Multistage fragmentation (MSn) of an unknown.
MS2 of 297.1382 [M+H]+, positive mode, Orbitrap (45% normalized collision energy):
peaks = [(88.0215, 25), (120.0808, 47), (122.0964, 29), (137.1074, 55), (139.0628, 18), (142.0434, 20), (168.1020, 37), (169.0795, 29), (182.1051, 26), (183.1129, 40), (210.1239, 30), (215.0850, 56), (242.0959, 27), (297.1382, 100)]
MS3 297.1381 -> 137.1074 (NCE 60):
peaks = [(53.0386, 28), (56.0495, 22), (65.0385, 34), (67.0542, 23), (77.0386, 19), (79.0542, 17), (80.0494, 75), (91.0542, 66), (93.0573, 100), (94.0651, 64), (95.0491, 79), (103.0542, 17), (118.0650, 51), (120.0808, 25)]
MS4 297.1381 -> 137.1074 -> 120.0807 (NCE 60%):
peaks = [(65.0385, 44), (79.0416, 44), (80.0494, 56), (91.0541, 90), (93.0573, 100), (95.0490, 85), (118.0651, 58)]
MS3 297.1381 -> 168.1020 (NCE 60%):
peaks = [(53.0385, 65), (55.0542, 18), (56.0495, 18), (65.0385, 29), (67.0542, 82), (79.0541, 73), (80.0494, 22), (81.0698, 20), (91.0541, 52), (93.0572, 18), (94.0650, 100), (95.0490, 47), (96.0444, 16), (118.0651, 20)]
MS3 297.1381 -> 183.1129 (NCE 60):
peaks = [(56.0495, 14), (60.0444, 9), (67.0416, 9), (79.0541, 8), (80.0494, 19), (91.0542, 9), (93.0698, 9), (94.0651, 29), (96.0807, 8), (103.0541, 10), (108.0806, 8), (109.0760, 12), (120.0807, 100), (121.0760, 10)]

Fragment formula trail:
C13H21N4O2S+ -(C5H8N2O2S)-> C8H13N2+ -(H3N)-> C8H10N+
C13H21N4O2S+ -(C4H7N3S)-> C9H14NO2+
C13H21N4O2S+ -(C4H6N2S)-> C9H15N2O2+
1. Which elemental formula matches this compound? C13H20N4O2S
2. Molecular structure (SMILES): CCc1nsc(N2CCC3(CC2)CC(O)CNC3=O)n1
